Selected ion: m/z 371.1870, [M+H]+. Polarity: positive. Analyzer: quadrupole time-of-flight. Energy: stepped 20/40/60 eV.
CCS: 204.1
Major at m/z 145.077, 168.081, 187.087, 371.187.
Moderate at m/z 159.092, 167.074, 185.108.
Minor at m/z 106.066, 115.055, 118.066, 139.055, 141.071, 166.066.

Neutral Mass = 370.1794
Precursor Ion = C23H23N4O+
Fragments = 187.087 C11H11N2O+; 185.108 C12H13N2+; 168.081 C12H10N+; 167.074 C12H9N+; 159.092 C10H11N2+; 145.077 C9H9N2+
Formula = C23H22N4O
Rdbe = 15
Groups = amide, benzene ring, pyridine, imidazole
Smiles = Cc1cccc2[nH]c(CCC(=O)NCc3ccc(-c4ccncc4)cc3)nc12
